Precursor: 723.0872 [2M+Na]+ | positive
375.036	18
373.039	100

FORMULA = C16H15ClN2O3S
RDBE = 10
INSTRUMENT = Bruker timsTOF Pro 2
COLLISION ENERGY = 40 eV
CCS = 247.9
